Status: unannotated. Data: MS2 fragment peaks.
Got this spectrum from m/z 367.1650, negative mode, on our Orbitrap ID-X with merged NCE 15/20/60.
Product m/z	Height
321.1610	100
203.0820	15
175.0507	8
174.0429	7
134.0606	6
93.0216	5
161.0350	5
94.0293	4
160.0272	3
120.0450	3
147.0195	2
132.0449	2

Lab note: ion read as [M+HCOO]-, so M = 367.1650 - 44.9982 = 322.1668 Da.
Of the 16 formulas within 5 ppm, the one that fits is C20H22N2O2 (-4.1 ppm, RDBE 11).
Peak-by-peak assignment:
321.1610 C20H21N2O2-, loss of formic acid from the adduct (CH2O2)
203.0820 C11H11N2O2-, loss of C10H12O2
175.0507 C9H7N2O2-, loss of C12H16O2
174.0429 C9H6N2O2-, loss of C12H17O2
161.0350 C8H5N2O2-, loss of C13H18O2
160.0272 C8H4N2O2-, loss of C13H19O2
134.0606 C8H8NO-, loss of C13H15NO3
94.0293 C5H4NO-, loss of C16H19NO3
93.0216 C5H3NO-, loss of C16H20NO3
Fragment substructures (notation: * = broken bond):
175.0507 *N(C(=O)c1cncc(O)c1)C1CC1
134.0606 *C(=O)N(C1CC1)C1CC(*)C1
94.0293 *c1cncc(O)c1
93.0216 *c1cncc(O)c1
ID: Cc1ccccc1C1CC(N(C(=O)c2cncc(O)c2)C2CC2)C1  FORMULA: C20H22N2O2
